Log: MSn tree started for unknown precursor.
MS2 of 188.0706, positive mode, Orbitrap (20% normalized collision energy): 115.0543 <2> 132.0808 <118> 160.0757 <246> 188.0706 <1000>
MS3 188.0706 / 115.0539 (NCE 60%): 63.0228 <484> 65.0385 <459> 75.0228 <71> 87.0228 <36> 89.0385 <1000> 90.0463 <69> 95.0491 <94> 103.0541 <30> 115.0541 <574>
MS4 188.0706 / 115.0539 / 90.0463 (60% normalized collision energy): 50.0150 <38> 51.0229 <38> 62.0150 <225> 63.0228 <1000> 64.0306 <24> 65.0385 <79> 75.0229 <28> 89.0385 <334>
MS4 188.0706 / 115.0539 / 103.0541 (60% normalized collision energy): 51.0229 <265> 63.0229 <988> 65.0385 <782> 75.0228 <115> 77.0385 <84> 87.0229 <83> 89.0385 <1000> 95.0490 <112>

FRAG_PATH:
C11H10NO2+, minus C2H3NO2 gives C9H7+, minus C2H gives C7H6+
C11H10NO2+, minus C2H3NO2 gives C9H7+, minus C gives C8H7+
Q: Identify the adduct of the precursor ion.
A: [M+H-H2O]+
Q: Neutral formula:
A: C11H11NO3
Q: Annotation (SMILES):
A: c12ccccc1n(CC(=O)O)cc2CO
